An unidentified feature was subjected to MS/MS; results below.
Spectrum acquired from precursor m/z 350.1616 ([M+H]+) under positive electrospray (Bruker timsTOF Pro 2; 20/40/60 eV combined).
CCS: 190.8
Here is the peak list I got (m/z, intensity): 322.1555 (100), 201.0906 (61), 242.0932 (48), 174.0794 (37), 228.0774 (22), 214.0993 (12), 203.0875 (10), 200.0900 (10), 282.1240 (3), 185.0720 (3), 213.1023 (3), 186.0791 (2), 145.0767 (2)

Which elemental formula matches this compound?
C19H19N5O2
Annotated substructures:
amide, benzene ring, pyrimidine, alkyne
Candidate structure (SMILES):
C#CCCC1(CCC(=O)Nc2ccc3nc4n(c(=O)c3c2)CCC4)N=N1
